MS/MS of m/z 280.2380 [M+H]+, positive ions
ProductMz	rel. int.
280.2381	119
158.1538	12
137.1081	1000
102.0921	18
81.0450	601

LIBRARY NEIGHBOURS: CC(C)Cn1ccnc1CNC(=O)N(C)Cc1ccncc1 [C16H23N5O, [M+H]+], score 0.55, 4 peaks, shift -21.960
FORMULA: C16H29N3O
SMILES: CC(C)Cn1cc(CNCC2CCOC2C(C)C)cn1
INSTRUMENT: Bruker timsTOF Pro 2
COLLISION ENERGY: stepped 20/40/60 eV
CCS: 173.9
